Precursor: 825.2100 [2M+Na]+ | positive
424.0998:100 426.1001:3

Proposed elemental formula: C21H20FNO4S. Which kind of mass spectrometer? Bruker timsTOF Pro 2. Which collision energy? stepped 20/40/60 eV. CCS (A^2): 274.7.
